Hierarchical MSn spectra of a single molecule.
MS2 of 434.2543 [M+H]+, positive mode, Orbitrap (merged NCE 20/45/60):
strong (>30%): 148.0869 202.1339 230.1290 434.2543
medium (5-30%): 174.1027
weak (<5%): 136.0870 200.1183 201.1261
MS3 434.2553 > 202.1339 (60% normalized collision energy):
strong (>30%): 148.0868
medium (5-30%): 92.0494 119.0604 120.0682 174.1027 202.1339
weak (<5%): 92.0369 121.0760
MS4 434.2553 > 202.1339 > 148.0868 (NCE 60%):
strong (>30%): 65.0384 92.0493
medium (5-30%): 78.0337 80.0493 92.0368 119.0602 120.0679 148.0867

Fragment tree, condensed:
C25H32N5O2+ -(C13H16N2O2)-> C12H16N3+ -(C4H6)-> C8H10N3+
Which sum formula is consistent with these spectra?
C25H31N5O2
Elucidated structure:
CC(=O)c1ccc(N2CCN(C(=O)C3CCN(c4cc5c(nn4)CCC5)CC3)CC2)cc1
State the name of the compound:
1-{4-[4-(1-{5H,6H,7H-cyclopenta[c]pyridazin-3-yl}piperidine-4-carbonyl)piperazin-1-yl]phenyl}ethan-1-one
